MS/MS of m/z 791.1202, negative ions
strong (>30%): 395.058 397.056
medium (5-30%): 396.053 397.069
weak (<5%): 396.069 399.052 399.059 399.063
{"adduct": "[2M-H]-", "neutral_mass": "396.0644", "formula": "C18H18Cl2N2O4", "precursor_ion": "C36H35Cl4N4O8-", "instrument": "Bruker timsTOF Pro 2", "collision_energy": "20 eV", "ccs": "258.5"}
